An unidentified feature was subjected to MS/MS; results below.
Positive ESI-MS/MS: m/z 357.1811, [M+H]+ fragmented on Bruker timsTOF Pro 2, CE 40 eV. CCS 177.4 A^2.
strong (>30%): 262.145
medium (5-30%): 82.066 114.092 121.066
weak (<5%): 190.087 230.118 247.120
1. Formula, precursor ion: C20H25N2O4+
2. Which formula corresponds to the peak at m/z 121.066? C8H9O+
3. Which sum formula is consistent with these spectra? C20H24N2O4
4. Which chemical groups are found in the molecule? amide, methoxy, benzene ring, pyridine, pyrrolidine
5. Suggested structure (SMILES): COc1cccc(CC(=O)N2CC(OC)CC2COc2cccnc2)c1
6. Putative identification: 1-[(2S,4R)-4-methoxy-2-[(pyridin-3-yloxy)methyl]pyrrolidin-1-yl]-2-(3-methoxyphenyl)ethan-1-one
